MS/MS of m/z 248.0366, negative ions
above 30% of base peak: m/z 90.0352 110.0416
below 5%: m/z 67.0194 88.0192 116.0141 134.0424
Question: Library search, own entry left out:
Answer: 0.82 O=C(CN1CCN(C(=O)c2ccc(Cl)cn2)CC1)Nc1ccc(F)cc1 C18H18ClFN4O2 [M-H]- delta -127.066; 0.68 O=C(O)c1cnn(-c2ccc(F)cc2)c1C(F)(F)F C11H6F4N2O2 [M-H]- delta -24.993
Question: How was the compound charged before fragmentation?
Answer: [M-H]-
Question: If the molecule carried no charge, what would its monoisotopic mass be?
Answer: 249.0437
Question: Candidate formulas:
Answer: C12H8FNO4 (+0.6 ppm), C7H11F4NO2S (-3.2 ppm), C9H9F2NO5 (-4.0 ppm); 26 CHNOPSFCl formulas within 10 ppm
Question: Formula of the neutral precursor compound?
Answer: C12H8FNO4
Question: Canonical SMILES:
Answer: O=C(Nc1cc(F)ccc1C(=O)O)c1ccoc1
Question: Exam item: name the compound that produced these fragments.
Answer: 4-fluoro-2-(furan-3-amido)benzoic acid
Question: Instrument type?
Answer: Bruker timsTOF Pro 2
Question: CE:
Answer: 60 eV
